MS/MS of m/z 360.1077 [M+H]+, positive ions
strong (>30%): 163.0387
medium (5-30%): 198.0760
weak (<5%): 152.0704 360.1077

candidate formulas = C18H17NO7 (-0.2 ppm), C15H17F3N3O2P (-1.7 ppm), C17H12F3N5O (+2.9 ppm), C19H18FNO3S (+3.6 ppm), C16H23Cl2N3S (+4.0 ppm); 48 CHNOPSFCl formulas within 5 ppm
formula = C18H17NO7
fragments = 198.0760 C9H12NO4+; 163.0387 C9H7O3+
diagnostic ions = 163.0387 = caffeoyl acylium
groups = carboxylic acid, amide, phenol, benzene ring
smiles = O=C(C=Cc1ccc(O)c(O)c1)NC(Cc1ccc(O)c(O)c1)C(=O)O
name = trans-Clovamide
instrument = Orbitrap ID-X
collision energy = NCE 15%
